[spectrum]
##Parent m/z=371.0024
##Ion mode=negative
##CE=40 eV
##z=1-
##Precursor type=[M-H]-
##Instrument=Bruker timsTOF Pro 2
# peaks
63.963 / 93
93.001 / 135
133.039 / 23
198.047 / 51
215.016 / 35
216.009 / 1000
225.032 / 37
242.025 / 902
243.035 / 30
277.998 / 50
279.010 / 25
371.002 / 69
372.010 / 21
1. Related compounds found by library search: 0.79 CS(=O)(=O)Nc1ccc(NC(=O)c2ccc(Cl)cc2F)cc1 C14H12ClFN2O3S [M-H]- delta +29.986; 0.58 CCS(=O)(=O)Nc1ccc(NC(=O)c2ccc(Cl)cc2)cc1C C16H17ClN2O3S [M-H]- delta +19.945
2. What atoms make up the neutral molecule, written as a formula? C15H14Cl2N2O3S
3. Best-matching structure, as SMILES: CCS(=O)(=O)Nc1ccc(NC(=O)c2ccc(Cl)cc2Cl)cc1
